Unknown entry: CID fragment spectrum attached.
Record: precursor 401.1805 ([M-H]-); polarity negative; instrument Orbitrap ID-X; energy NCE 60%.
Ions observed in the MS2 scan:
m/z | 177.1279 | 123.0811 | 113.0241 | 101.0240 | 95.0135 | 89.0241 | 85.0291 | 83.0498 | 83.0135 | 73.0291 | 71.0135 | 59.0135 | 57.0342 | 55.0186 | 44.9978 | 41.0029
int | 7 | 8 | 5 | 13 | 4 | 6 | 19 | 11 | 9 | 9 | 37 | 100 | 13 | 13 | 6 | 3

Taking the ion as [M-H]-, the neutral mass is 401.1805 + 1.0073 = 402.1878 Da.
53 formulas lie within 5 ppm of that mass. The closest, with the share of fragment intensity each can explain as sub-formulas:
C18H25F3N4O3 -0.2 ppm, 100%
C16H22N10O3 +0.4 ppm, 100%
C19H30O9 -3.0 ppm, 100%
C23H30O4S +3.2 ppm, 100%
Tie-break: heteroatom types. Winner C19H30O9 (-3.0 ppm, RDBE 5); runner-up C16H22N10O3 needs more element kinds.
Given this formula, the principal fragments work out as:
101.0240 C4H5O3-, loss of C15H24O6
85.0291 C4H5O2-, loss of C15H24O7
83.0498 C5H7O-, loss of C14H22O8
83.0135 C4H3O2-, loss of C15H26O7
73.0291 C3H5O2-, loss of C16H24O7
71.0135 C3H3O2-, loss of C16H26O7
59.0135 C2H3O2-, loss of C17H26O7; acetate or sugar cross-ring ion
57.0342 C3H5O-, loss of C16H24O8
55.0186 C3H3O-, loss of C16H26O8
Parts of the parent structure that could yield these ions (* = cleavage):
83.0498 *C(=O)CC(*)(C)C
73.0291 *C(O)C(*)CO
71.0135 *C=C(*)C(=O)O
57.0342 *CC(C)O*
NP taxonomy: Terpenoids > Apocarotenoids
Confirmed: CC(CCC1C(C(=O)O)=CC(=O)CC1(C)C)OC1OC(CO)C(O)C(O)C1O (C19H30O9).
